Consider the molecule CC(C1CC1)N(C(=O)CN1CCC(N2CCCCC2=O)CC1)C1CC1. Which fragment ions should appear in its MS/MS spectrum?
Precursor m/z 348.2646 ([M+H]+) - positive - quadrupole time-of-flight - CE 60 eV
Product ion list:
70.065 | 6; 82.065 | 17; 94.065 | 3; 96.081 | 34; 98.097 | 5; 100.076 | 5; 108.081 | 2; 110.097 | 5; 124.113 | 11; 138.092 | 17; 152.108 | 100; 166.123 | 11; 195.149 | 3
